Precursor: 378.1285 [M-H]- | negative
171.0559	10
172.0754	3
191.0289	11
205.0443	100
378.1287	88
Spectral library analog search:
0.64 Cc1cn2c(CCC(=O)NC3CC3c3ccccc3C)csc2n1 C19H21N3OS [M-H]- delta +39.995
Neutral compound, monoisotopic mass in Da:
379.1354
Which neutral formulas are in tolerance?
C21H21N3O2S (+0.9 ppm), C11H25ClF2N5O3P (+1.6 ppm), C11H19F2N9O2S (+1.9 ppm), C17H22F4NO2P (+8.8 ppm); 114 CHNOPSFCl formulas within 10 ppm
Suggest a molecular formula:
C21H21N3O2S
Main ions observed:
205.0443 C10H9N2OS-; 191.0289 C9H7N2OS-
What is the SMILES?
O=C(COc1ncnc2sc3c(c12)CCC3)NC1CCCc2ccccc21
Which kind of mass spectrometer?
Bruker timsTOF Pro 2
CE:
20 eV
CCS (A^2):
197.3
